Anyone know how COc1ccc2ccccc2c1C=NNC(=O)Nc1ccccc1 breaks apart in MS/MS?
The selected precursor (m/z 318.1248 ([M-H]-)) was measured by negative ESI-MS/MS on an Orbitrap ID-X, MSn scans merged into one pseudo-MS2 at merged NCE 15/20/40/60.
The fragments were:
199.087	11
167.061	100
140.051	8
41.014	7
